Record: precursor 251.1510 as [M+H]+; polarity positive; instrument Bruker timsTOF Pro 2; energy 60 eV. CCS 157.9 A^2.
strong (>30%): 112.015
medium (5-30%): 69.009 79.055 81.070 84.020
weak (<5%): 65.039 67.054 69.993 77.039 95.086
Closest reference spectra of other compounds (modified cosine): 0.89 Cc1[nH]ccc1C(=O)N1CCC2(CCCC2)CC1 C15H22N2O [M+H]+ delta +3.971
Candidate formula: C12H18N4O2
Resolved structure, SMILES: O=C(c1nc(=O)[nH][nH]1)N1CCC2(CCCCC2)C1
